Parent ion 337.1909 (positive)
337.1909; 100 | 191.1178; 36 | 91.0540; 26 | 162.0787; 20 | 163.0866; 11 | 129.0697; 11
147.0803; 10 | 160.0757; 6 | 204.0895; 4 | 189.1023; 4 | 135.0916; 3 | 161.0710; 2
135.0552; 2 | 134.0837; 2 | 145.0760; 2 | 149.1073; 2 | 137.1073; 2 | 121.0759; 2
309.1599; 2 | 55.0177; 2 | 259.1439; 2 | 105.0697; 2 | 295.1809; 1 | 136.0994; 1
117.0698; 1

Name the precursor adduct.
[M+H]+
Which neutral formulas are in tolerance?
C21H24N2O2 (-0.5 ppm), C13H26ClFN6O (-1.3 ppm), C18H28ClF3 (+1.4 ppm), C13H28N4O4S (+1.5 ppm), C16H25ClN6 (+2.1 ppm); 15 CHNOPSFCl formulas within 5 ppm
MolecularFormula:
C21H24N2O2
What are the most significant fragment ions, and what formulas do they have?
204.0895 C11H12N2O2+, 191.1178 C11H15N2O+, 163.0866 C9H11N2O+, 162.0787 C9H10N2O+, 160.0757 C10H10NO+, 147.0803 C10H11O+, 129.0697 C10H9+, 91.0540 C7H7+
Any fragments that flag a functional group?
91.0540 = benzyl/tropylium
Give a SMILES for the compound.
CCN1C(=O)CCc2cc(NC(=O)CCCc3ccccc3)ccc21
Which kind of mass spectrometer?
Orbitrap ID-X
Which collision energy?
stepped or merged NCE 20/45/60
